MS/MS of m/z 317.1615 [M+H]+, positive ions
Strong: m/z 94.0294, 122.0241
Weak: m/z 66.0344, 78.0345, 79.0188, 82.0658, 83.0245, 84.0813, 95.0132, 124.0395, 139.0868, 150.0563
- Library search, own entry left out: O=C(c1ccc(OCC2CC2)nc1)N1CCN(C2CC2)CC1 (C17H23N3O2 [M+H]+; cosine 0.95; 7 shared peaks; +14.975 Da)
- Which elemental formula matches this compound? C16H20N4O3
- What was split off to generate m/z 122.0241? C10H17N3O
- Count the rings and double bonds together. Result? 9
- Functional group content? amide; pyridine; piperidine
- SMILES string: CCOc1ccc(C(=O)N2CCCC(c3nc(C)no3)C2)cn1
- Proposed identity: 2-ethoxy-5-[3-(3-methyl-1,2,4-oxadiazol-5-yl)piperidine-1-carbonyl]pyridine
- MS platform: Bruker timsTOF Pro 2
- Energy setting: 60 eV
- CCS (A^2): 175.8
